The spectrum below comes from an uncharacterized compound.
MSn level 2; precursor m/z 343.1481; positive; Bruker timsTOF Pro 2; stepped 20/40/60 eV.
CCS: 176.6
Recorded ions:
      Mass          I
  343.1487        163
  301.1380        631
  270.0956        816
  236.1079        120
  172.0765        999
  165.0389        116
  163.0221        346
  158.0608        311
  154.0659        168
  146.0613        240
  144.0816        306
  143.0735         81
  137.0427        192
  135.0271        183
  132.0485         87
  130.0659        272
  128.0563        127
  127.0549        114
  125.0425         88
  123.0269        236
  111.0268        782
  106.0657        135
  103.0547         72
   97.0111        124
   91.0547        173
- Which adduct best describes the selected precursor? [M+H]+
- Ion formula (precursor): C19H23N2O2S+
- m/z 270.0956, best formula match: C16H16NOS+
- What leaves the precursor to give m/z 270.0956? C3H7NO
- Neutral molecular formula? C19H22N2O2S
- Which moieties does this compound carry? amide, benzene ring, thiophene
- Tentative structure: O=C(Nc1cccc(CN(C)C(C)=O)c1)C1CC1c1ccc(C)s1
- What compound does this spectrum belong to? N-{3-[(N-methylacetamido)methyl]phenyl}-2-(5-methylthiophen-2-yl)cyclopropane-1-carboxamide
